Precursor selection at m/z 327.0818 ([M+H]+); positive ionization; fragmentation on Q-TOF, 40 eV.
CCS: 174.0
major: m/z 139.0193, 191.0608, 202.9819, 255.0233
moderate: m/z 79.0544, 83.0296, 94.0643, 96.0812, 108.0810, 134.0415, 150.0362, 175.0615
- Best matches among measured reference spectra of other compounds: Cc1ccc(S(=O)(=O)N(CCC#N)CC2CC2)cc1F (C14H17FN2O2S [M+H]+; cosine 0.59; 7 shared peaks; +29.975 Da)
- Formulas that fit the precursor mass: C9H18F4N2O2S2 (-0.2 ppm), C12H9F3N6O2 (+1.9 ppm), C14H15FN2O4S (+2.7 ppm), C25H10O (+4.2 ppm), C11H19O9P (-6.6 ppm); 88 CHNOPSFCl formulas within 10 ppm
- Predicted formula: C14H15FN2O4S
- Annotate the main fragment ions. 255.0233 C10H8FN2O3S+; 202.9819 C7H4FO4S+; 139.0193 C7H4FO2+
- Structure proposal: N#CCCN(CC1CC1)S(=O)(=O)c1ccc(C(=O)O)cc1F
